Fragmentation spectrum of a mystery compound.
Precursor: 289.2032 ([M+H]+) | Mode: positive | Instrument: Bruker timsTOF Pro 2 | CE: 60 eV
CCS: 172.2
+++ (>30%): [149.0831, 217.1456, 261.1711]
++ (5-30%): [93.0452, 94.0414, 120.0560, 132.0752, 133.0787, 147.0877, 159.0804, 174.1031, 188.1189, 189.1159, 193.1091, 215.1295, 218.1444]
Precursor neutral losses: C2H4 (ethylene) to 261.1711
Formula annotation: C16H24N4O
SMILES: c1cc(N2CCC3(CCC3)CC2)nc(N2CCOCC2)n1
Annotated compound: 7-[2-(morpholin-4-yl)pyrimidin-4-yl]-7-azaspiro[3.5]nonane
